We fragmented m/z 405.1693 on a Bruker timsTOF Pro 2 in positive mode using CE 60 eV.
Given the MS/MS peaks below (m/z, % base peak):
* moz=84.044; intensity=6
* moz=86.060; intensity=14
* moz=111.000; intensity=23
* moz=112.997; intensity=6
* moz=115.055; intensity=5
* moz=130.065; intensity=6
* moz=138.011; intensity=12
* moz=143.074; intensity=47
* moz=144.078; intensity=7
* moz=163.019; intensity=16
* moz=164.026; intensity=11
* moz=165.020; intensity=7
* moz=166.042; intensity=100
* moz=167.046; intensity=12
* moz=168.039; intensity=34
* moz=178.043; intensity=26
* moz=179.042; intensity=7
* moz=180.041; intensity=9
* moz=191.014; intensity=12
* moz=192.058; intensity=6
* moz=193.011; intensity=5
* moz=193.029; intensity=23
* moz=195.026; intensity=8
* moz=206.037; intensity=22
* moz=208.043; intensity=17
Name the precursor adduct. [M+H]+
Neutral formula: C20H25ClN4O3
Label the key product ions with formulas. 111.000 C6H4Cl+; 86.060 C4H8NO+; 84.044 C4H6NO+
Compound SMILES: CCc1c(C(=O)N2CCOCC2CC2CCCO2)nnn1-c1cccc(Cl)c1
Identity: 4-[1-(3-chlorophenyl)-5-ethyl-1H-1,2,3-triazole-4-carbonyl]-3-[(oxolan-2-yl)methyl]morpholine
